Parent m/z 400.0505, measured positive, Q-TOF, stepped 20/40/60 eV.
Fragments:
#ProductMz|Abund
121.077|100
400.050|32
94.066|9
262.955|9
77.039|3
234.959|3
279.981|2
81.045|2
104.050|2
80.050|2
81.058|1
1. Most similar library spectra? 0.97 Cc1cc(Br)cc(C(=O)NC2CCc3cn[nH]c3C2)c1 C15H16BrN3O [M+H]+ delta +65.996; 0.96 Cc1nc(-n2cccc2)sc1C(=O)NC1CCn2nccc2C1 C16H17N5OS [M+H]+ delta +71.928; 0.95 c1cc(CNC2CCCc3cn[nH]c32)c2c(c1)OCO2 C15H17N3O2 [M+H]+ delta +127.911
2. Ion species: [M+H]+
3. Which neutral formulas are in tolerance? C17H13ClF3N3OS (+3.1 ppm), C14H11F2N5O5S (-4.2 ppm), C12H14ClN9OS2 (-4.8 ppm); 210 CHNOPSFCl formulas within 10 ppm
4. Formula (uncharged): C17H13ClF3N3OS
5. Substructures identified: amide, benzene ring, thiophene, pyrazole, trifluoromethyl, aryl chloride
6. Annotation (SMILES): O=C(NC1CCc2cn[nH]c2C1)c1sc2cc(C(F)(F)F)ccc2c1Cl
